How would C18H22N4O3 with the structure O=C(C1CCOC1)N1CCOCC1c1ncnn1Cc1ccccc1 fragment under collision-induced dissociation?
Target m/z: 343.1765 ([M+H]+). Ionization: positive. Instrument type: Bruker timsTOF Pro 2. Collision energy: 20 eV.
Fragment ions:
86.0607 ... 3 C4H8NO+; 91.0548 ... 5 C7H7+; 142.0868 ... 5 C7H12NO2+; 160.0873 ... 23 C9H10N3+; 202.0980 ... 3 C11H12N3O+; 245.1401 ... 100 C13H17N4O+; 343.1767 ... 66 C18H23N4O3+
